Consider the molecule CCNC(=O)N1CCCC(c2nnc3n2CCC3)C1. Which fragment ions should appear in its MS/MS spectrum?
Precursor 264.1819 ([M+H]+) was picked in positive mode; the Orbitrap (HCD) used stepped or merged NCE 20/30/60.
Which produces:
# m/z intensité attribution
219.124 100 C11H15N4O+
193.145 53 C10H17N4+
264.182 51 C13H22N5O+
164.118 29 C9H14N3+
136.087 15 C7H10N3+
176.118 13 C10H14N3+
162.103 9 C9H12N3+
163.110 8 C9H13N3+
